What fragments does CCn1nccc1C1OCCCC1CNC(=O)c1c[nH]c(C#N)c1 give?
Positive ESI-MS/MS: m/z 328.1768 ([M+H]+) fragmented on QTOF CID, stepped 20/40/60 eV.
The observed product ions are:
328.1770 / 382 <C17H22N5O2+>
193.1343 / 689 <C11H17N2O+>
181.1339 / 1000 <C10H17N2O+>
149.1077 / 53 <C9H13N2+>
135.0923 / 74 <C8H11N2+>
121.0768 / 55 <C7H9N2+>
119.0243 / 475 <C6H3N2O+>
109.0767 / 94 <C6H9N2+>
81.0452 / 59 <C4H5N2+>
Ion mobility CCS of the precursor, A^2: 182.6
